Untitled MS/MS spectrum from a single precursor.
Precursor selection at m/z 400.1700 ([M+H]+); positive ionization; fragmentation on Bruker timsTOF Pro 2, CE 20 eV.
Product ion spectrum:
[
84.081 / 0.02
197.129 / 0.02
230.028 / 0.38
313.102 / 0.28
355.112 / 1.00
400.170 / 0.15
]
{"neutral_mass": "399.1617", "precursor_ion": "C21H26N3O3S+", "fragments": "355.112 C19H19N2O3S+, 313.102 C17H17N2O2S+, 230.028 C12H8NO2S+", "neutral_losses": "C2H7N (dimethylamine or ethylamine) to 355.112", "formula": "C21H25N3O3S", "rdbe": "11", "groups": "amide, benzene ring, piperidine, thiazole", "smiles": "CCNC(=O)CC1CCCCN1C(=O)c1cnc(-c2ccc3c(c2)CCO3)s1", "name": "2-{1-[2-(2,3-dihydro-1-benzofuran-5-yl)-1,3-thiazole-5-carbonyl]piperidin-2-yl}-N-ethylacetamide"}
